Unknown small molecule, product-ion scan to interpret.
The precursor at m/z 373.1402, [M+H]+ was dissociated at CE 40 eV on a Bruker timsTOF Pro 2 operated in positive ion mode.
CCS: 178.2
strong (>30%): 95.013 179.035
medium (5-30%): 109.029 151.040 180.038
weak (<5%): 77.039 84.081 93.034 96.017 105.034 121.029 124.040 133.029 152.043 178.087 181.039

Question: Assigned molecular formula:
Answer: C19H20N2O6
Question: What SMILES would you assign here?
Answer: O=C(O)COc1cccc(C(=O)NC2CCN(C(=O)c3ccoc3)CC2)c1
